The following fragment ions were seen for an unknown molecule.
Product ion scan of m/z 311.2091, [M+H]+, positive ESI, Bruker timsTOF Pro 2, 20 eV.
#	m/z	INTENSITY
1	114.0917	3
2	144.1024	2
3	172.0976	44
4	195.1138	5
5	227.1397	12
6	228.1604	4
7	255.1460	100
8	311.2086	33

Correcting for [M+H]+, the parent compound comes out at 311.2091 - 1.0073 = 310.2018 Da.
At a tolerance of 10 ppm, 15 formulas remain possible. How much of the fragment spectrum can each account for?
C13H23FN8 -3.7 ppm, 96%
C15H26N4O3 +4.3 ppm, 100%
C9H27N8O2P +7.6 ppm, 100%
Equal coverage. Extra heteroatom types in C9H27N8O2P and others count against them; C15H26N4O3 stands (+4.3 ppm, RDBE 5).
My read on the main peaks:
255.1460 C11H19N4O3+, loss of butene (C4H8)
228.1604 C12H22NO3+, loss of C3H5N3
172.0976 C8H14NO3+, loss of C7H13N3
Structural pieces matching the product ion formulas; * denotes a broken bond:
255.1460 *OC(=O)C1(COC)CCCN1Cc1cnnn1C
228.1604 *CN1CCCC1(COC)C(=O)OC(C)(C)C
172.0976 *CN1CCCC1(COC)C(=O)O*
Matched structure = tert-butyl 2-(methoxymethyl)-1-[(1-methyl-1H-1,2,3-triazol-5-yl)methyl]pyrrolidine-2-carboxylate, C15H26N4O3, COCC1(C(=O)OC(C)(C)C)CCCN1Cc1cnnn1C
